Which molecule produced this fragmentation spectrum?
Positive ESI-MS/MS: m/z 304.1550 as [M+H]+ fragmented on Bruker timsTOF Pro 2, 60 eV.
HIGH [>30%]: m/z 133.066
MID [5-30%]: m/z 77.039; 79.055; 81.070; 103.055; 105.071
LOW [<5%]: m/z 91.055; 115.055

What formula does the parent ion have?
C17H22NO4+
What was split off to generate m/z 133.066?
C8H13NO3
Diagnostic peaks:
77.039 = phenyl
What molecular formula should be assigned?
C17H21NO4
Rings/DBs:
8
Give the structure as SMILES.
O=C(Cc1ccc2c(c1)CCO2)NC1CCC(C(=O)O)CC1
Known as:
4-[2-(2,3-dihydro-1-benzofuran-5-yl)acetamido]cyclohexane-1-carboxylic acid
